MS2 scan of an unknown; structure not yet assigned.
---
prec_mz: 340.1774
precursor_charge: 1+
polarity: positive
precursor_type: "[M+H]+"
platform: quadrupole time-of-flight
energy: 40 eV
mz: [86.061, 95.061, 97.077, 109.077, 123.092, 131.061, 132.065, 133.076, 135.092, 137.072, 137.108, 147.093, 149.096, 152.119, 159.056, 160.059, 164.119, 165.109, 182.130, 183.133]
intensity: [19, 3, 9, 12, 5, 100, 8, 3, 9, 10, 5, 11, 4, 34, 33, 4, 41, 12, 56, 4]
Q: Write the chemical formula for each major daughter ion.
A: 182.130 C9H16N3O+, 164.119 C9H14N3+, 131.061 C8H7N2+
Q: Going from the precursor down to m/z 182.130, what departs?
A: C9H6N2O
Q: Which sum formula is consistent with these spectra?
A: C18H21N5O2
Q: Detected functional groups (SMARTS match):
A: amide, benzene ring, pyrazole
Q: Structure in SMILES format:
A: Cc1c(C2OCCC2NC(=O)Cc2ccc3cn[nH]c3c2)cnn1C
